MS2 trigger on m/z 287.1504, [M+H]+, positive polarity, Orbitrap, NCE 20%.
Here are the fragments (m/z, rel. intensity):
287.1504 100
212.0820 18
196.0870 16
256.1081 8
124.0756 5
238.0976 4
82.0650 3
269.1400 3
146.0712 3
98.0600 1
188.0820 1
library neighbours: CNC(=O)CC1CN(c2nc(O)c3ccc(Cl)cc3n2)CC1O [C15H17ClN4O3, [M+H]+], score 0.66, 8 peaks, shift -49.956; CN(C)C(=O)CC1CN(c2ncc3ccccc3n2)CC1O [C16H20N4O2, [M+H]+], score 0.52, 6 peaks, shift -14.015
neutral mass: 286.1430
candidate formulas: C15H18N4O2 (+0.5 ppm), C11H23FO7 (+1.2 ppm), C12H22ClF3N2 (+2.7 ppm); 10 CHNOPSFCl formulas within 5 ppm
formula: C15H18N4O2
precursor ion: C15H19N4O2+
neutral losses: CH5N (methylamine) to 256.1081
smiles: CNC(=O)CC1CN(c2ncc3ccccc3n2)CC1O
